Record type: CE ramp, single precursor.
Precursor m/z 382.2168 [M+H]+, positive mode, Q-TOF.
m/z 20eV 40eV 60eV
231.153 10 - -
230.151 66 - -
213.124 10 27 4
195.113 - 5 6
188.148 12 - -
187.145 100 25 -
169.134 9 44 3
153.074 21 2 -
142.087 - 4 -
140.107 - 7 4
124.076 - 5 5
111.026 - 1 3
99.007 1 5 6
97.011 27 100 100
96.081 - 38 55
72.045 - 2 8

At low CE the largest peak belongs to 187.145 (C9H19N2O2+); by high CE, 97.011 (C5H5S+) is largest.
fragments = 230.151 C10H20N3O3+, 213.124 C10H17N2O3+, 187.145 C9H19N2O2+, 169.134 C9H17N2O+, 153.074 C9H13S+, 97.011 C5H5S+, 96.081 C6H10N+
formula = C19H31N3O3S
smiles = CC(C)CC(NC(=O)N1CCCC(O)(CC(=O)N(C)C)C1)c1cccs1
